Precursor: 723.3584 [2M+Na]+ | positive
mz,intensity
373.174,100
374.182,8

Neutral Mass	350.1855
Formula	C19H22N6O
Fragments	373.174 C19H22N6NaO+
Instrument	Bruker timsTOF Pro 2
Collision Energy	20/40/60 eV combined
Ccs	272.9
